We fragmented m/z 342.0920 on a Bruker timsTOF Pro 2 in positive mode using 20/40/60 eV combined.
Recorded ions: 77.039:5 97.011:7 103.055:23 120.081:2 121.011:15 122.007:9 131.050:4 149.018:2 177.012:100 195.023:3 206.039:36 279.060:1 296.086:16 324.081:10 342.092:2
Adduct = [M+H]+
Neutral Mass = 341.0834
Fragments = 324.081 C17H14N3O2S+, 296.086 C16H14N3OS+, 206.039 C9H8N3OS+, 177.012 C8H5N2OS+, 131.050 C9H7O+, 103.055 C8H7+, 77.039 C6H5+
Formula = C17H15N3O3S
Groups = carboxylic acid, amide, benzene ring, thiophene, pyrazole
Smiles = O=C(NCC(C(=O)O)c1ccccc1)c1cc(-c2cccs2)[nH]n1
